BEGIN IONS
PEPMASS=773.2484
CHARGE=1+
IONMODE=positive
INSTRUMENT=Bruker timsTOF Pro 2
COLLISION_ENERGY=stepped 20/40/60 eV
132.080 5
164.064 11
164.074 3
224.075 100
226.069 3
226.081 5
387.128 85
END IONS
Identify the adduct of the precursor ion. [2M+H]+
Which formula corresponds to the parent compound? C19H19FN4O2S
Write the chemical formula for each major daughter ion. 387.128 C19H20FN4O2S+; 132.080 C9H10N+
Which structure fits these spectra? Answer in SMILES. CC(Nc1ncnc2c(F)cccc12)c1ccc(N2CCCS2(=O)=O)cc1
Library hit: 2-(4-{1-[(8-fluoroquinazolin-4-yl)amino]ethyl}phenyl)-1lambda6,2-thiazolidine-1,1-dione
